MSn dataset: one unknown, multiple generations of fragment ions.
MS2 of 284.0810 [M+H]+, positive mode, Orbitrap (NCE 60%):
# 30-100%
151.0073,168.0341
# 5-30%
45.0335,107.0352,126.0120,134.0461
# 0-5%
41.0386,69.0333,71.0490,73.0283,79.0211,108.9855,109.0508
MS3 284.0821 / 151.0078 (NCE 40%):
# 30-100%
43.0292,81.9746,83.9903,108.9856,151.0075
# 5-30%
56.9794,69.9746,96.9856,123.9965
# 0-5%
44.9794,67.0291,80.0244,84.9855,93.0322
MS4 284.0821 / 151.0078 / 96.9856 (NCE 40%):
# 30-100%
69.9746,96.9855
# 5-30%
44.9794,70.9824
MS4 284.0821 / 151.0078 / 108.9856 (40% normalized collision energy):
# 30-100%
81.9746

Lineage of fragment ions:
C10H14N5O3S+, minus C5H11NO3 gives C5H3N4S+, minus C2H2N2 gives C3HN2S+
C10H14N5O3S+, minus C5H11NO3 gives C5H3N4S+, minus CH2N2 gives C4HN2S+
Question: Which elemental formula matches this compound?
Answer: C10H13N5O3S
Question: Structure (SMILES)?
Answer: Nc1nc(S)c2ncn(C3CC(O)C(CO)O3)c2n1
